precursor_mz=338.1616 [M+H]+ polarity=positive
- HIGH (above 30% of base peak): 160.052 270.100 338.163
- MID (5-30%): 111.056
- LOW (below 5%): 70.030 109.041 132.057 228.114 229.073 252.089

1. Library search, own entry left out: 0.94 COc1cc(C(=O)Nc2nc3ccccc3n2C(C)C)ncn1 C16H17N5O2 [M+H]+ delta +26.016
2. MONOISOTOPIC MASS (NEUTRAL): 337.1539
3. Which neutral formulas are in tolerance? C18H19N5O2 (+1.3 ppm), C15H23ClF3N3 (+3.2 ppm), C16H18F3N5 (+8.6 ppm); 38 CHNOPSFCl formulas within 10 ppm
4. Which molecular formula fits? C18H19N5O2
5. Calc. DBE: 12
6. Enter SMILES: COc1cc(C(=O)Nc2nc3ccccc3n2C2CCCC2)ncn1
7. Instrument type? Bruker timsTOF Pro 2
8. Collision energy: stepped 20/40/60 eV
9. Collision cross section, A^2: 179.6
